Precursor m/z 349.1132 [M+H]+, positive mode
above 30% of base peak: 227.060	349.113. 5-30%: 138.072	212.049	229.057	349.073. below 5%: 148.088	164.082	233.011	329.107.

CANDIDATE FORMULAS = C16H17FN4O2S (+0.9 ppm), C15H22ClFN2O2S (-4.4 ppm), C12H17FN4O7 (-6.3 ppm); 98 CHNOPSFCl formulas within 10 ppm
FORMULA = C16H17FN4O2S
SMILES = Cc1nn(C)c2ncc(S(=O)(=O)NC(C)c3ccc(F)cc3)cc12
NAME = N-[1-(4-fluorophenyl)ethyl]-1,3-dimethyl-1H-pyrazolo[3,4-b]pyridine-5-sulfonamide
INSTRUMENT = Bruker timsTOF Pro 2
COLLISION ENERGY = 20 eV
CCS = 172.8
